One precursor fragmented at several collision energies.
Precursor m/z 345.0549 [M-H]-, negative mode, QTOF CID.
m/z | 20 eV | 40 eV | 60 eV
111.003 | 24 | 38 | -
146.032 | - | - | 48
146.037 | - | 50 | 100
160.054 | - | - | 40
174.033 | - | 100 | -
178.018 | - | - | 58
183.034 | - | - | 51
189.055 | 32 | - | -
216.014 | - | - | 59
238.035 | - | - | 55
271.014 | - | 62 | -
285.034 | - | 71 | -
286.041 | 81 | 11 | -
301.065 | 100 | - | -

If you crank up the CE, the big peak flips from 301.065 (C15H13N2O3S-) to 146.037 (C9H6O2-).
Fragments	301.065 C15H13N2O3S-; 286.041 C14H10N2O3S-; 285.034 C14H9N2O3S-; 160.054 C10H8O2-; 146.037 C9H6O2-; 111.003 C4H3N2S-
Formula	C16H14N2O5S
Smiles	s1cc(C(=O)O)nc1CNC(=O)C1=Cc2cccc(OC)c2OC1
Name	2-{[(8-methoxy-2H-chromen-3-yl)formamido]methyl}-1,3-thiazole-4-carboxylic acid
